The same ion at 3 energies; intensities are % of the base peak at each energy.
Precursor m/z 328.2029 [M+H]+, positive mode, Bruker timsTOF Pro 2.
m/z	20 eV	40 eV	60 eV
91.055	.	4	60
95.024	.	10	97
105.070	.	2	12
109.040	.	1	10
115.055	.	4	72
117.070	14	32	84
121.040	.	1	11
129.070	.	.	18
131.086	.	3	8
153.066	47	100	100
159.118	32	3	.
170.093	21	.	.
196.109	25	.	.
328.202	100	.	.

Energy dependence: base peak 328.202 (C19H26N3O2+) at low CE -> 153.066 (C7H9N2O2+) at high CE.
fragments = 196.109 C9H14N3O2+; 170.093 C7H12N3O2+; 159.118 C12H15+; 153.066 C7H9N2O2+; 129.070 C10H9+; 121.040 C6H5N2O+; 117.070 C9H9+; 115.055 C9H7+
formula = C19H25N3O2
smiles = O=C(c1ccn(CCOC)n1)N1C(C)CC(c2ccccc2)C1C
